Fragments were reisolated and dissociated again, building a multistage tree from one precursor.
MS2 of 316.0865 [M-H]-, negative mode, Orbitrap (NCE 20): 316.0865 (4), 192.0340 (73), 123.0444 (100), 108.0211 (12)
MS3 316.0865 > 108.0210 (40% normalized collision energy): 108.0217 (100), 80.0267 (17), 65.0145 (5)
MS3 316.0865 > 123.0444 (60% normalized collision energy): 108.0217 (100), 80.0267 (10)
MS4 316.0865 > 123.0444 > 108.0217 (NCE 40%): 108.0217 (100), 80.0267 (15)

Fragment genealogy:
C14H14N5O2S- -(C7H7N5S)-> C7H7O2- -(CH3)-> C6H4O2-
Q: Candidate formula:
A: C14H15N5O2S
Q: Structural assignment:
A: n1cnc2nc(SCCOc3ccccc3OC)[nH]c2c1N
